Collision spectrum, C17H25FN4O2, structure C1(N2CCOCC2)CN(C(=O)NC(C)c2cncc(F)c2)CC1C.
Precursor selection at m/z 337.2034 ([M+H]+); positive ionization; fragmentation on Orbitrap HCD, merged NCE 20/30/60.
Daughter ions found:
**LARGE** 84.0805 [C5H10N+] 100.0754 [C5H10NO+] 155.0813 [C7H11N2O2+] 197.1284 [C10H17N2O2+] 337.2030 [C17H26FN4O2+]
**MEDIUM** 86.0597 [C4H8NO+] 112.0753 [C6H10NO+] 124.0554 [C7H7FN+] 129.1020 [C6H13N2O+] 167.0614 [C8H8FN2O+] 171.1492 [C9H19N2O+] 214.1550 [C10H20N3O2+]
